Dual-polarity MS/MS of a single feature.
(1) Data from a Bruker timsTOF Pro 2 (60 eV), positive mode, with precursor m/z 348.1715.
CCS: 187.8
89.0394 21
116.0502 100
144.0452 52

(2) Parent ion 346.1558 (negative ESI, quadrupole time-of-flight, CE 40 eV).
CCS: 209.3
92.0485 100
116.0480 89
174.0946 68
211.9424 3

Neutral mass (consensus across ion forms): 347.1642 from 348.1715 as [M+H]+; 347.1631 from 346.1558 as [M-H]-
Assigned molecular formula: C21H21N3O2
Formula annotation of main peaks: from the [M+H]+ precursor, 144.0452 C9H6NO+, 116.0502 C8H6N+
Proposed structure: O=C(Nc1ccccc1)C1CCCN(C(=O)c2cc3ccccn3c2)C1
